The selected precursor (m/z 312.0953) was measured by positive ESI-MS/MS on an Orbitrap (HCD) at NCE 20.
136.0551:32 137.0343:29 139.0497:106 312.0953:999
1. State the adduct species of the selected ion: [M+H]+
2. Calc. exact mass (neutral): 311.0882
3. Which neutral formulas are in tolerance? C14H12F3N3O2 (-0.4 ppm), C12H23ClNO2PS (+1.5 ppm), C12H17N5OS2 (+1.8 ppm), C9H18FN5O2S2 (-1.8 ppm), C11H13F4N3O3 (-4.1 ppm); 27 CHNOPSFCl formulas within 5 ppm
4. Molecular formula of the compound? C14H12F3N3O2
5. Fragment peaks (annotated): 139.0497 C6H7N2O2+, 136.0551 C8H7FN+
6. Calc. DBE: 9
7. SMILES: COc1ncc(C(=O)NCc2ccccc2C(F)(F)F)cn1
8. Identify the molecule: 2-METHOXY-N-{[2-(TRIFLUOROMETHYL)PHENYL]METHYL}PYRIMIDINE-5-CARBOXAMIDE
